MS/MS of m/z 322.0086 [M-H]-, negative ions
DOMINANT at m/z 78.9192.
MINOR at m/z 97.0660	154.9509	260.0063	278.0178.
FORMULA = C14H14BrNO3
FRAGMENTS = 78.9192 Br-
DIAGNOSTIC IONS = 78.9192 = bromide
SMILES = O=C(O)C1CC1C(=O)NC1(c2ccc(Br)cc2)CC1
INSTRUMENT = Bruker timsTOF Pro 2
COLLISION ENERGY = 40 eV
CCS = 170.1
